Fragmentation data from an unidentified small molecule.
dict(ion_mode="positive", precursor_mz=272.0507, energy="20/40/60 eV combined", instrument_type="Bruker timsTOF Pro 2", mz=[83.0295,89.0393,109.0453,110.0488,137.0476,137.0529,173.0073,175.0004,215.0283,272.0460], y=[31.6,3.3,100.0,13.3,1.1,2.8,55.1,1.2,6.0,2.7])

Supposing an [M+H]+ ion, M works out to 272.0507 - 1.0073 = 271.0434 Da.
Taking C10H10FN3O3S from the 35 candidates at 10 ppm (+2.7 ppm error, RDBE 7).
What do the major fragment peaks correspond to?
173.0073 C7H6FO2S+, loss of C3H5N3O
109.0453 C7H6F+, loss of C3H5N3O3S; fluorobenzyl
Structural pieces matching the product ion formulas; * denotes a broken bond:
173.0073 *S(=O)(=O)c1cccc(F)c1C
109.0453 *c1cccc(F)c1C
In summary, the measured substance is Cc1nonc1NS(=O)(=O)c1cccc(F)c1C, of composition C10H10FN3O3S.
